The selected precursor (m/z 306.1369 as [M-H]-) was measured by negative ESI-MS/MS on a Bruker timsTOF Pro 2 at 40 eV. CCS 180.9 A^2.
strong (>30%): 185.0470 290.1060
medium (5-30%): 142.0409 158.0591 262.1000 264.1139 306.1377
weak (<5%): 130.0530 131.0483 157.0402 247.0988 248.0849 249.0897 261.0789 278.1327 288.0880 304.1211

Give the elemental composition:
C17H17N5O
Translate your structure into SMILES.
CN(C)c1ccc(C(=O)Nc2cccc(-c3nnc[nH]3)c2)cc1
